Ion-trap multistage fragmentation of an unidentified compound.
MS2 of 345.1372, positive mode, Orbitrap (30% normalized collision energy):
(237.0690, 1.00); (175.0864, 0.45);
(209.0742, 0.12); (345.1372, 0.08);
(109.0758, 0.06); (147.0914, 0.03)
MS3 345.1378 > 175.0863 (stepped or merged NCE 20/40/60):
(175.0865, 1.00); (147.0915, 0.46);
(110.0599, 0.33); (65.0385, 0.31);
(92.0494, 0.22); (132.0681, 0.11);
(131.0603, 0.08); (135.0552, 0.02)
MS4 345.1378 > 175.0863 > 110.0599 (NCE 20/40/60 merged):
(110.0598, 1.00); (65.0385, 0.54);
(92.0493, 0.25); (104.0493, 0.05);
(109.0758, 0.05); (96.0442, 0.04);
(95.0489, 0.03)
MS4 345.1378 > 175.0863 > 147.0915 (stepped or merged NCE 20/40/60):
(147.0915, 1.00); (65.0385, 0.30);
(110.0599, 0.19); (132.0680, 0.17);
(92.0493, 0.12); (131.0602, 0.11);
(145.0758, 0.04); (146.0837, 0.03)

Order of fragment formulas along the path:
C17H21N4O2S+ -(C7H10N2OS)-> C10H11N2O+ -(CO)-> C9H11N2+
{"adduct": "[M+H]+", "formula": "C17H20N4O2S", "smiles": "Cc1cccnc1NC(=O)CC1CSc2nc(C(C)C)cc(=O)n21"}
